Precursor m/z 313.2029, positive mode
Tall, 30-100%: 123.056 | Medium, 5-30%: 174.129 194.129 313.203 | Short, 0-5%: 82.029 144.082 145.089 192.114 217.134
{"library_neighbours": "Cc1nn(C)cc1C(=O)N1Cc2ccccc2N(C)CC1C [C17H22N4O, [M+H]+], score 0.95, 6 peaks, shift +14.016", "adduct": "[M+H]+", "formula": "C18H24N4O", "fragments": "194.129 C10H16N3O+; 174.129 C12H16N+; 123.056 C6H7N2O+", "smiles": "c1cccc2c1N(C)CC(CC)N(C(=O)c1cn(C)nc1C)C2", "instrument": "Bruker timsTOF Pro 2", "collision_energy": "20/40/60 eV combined", "ccs": "172.4"}
